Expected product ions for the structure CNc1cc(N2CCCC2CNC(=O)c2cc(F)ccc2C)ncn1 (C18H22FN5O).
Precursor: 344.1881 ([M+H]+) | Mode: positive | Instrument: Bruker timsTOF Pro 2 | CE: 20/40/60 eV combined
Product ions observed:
344.1890 | 100 C18H23FN5O+; 137.0406 | 37 C8H6FO+; 191.1298 | 30
109.0454 | 26 C7H6F+; 137.0830 | 13; 163.0987 | 5
81.0457 | 3; 149.0846 | 3
CCS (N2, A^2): 184.7
